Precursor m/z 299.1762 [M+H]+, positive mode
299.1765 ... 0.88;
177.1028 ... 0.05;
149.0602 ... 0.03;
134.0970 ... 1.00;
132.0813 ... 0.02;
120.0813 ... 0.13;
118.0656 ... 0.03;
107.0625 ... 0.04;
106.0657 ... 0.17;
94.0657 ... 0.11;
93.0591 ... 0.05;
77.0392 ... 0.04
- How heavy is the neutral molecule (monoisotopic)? 298.1681
- Composition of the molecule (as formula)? C18H22N2O2
- Formula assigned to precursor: C18H23N2O2+
- Major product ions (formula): 177.1028 C10H13N2O+, 134.0970 C9H12N+, 120.0813 C8H10N+, 94.0657 C6H8N+, 93.0591 C6H7N+
- Do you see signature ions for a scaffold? 77.0392 = phenyl
- Determine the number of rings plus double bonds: 9
- Annotated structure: Cc1ccc(C(C)(C)NC(=O)CCOc2ccccc2)cn1
- Instrument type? Bruker timsTOF Pro 2
- Energy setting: stepped 20/40/60 eV
- Collision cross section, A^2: 166.1
